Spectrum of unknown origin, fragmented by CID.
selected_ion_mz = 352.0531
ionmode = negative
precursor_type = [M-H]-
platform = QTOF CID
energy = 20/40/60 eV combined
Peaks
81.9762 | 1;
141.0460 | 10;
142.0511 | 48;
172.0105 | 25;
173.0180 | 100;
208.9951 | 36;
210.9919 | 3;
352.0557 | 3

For [M-H]- the neutral molecule weighs 352.0531 + 1.0073 = 353.0604.
Only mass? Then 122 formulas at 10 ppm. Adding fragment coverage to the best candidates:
C12H19NO7S2 +0.2 ppm, 100%
C15H16ClN3O3S +0.8 ppm, 100%
C16H11F4N3S -1.7 ppm, 100%
Same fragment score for C15H16ClN3O3S and C12H19NO7S2; reported formula C15H16ClN3O3S (error +0.8 ppm, RDBE 9).
Diagnostic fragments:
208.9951 C9H6ClN2S-, loss of C6H9NO3
173.0180 C9H5N2S-, loss of C6H10ClNO3
172.0105 C9H4N2S-, loss of C6H11ClNO3
142.0511 C6H8NO3-, loss of C9H7ClN2S
Assign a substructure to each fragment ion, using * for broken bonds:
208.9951 *Nc1cccnc1-c1ccc(Cl)s1
173.0180 *Nc1cccnc1-c1ccc(*)s1
172.0105 *Nc1cccnc1-c1ccc(*)s1
142.0511 *C(=O)NC1(CO)CCOC1
Formula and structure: C15H16ClN3O3S; O=C(Nc1cccnc1-c1ccc(Cl)s1)NC1(CO)CCOC1
